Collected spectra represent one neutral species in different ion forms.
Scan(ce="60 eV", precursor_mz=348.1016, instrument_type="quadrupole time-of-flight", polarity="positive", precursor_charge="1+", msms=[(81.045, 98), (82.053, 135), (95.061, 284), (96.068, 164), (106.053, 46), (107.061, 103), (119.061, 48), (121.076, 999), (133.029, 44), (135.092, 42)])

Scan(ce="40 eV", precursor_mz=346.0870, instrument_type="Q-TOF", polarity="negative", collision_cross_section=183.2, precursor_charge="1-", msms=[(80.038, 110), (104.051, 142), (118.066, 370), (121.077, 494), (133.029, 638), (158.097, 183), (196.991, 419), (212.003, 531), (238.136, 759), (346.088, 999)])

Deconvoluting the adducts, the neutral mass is 347.0943 from 348.1016 as [M+H]+; 347.0943 from 346.0870 as [M-H]-.
Q: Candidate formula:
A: C16H17N3O4S
Q: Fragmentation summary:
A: from the [M-H]- precursor, 212.003 C8H6NO4S-; 196.991 C8H5O4S-; 133.029 C8H5O2-; 121.077 C7H9N2-; 118.066 C8H8N-
Q: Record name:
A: N-({5H,6H,7H,8H-imidazo[1,2-a]pyridin-6-yl}methyl)-3-oxo-1,3-dihydro-2-benzofuran-5-sulfonamide
Q: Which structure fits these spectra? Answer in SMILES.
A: O=C1OCc2ccc(S(=O)(=O)NCC3CCc4nccn4C3)cc21
